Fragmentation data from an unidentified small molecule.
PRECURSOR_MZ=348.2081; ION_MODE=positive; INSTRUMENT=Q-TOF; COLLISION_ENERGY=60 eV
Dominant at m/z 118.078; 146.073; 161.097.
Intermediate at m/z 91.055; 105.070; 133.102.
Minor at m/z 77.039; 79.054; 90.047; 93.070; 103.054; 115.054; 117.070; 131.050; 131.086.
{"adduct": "[M+H]+", "formula": "C22H25N3O", "smiles": "CC(C)(C)c1ccc(C(=O)NCc2ccc(Cn3ccnc3)cc2)cc1"}
